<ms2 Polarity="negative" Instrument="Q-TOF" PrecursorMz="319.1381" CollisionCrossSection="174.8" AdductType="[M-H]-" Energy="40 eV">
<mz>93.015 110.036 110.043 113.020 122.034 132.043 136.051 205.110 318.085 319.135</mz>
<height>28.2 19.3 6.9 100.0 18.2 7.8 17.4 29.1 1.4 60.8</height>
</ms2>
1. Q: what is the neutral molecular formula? C16H18F2N4O
2. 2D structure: O=c1[nH]ccnc1N1CCCC(NCc2cc(F)ccc2F)C1
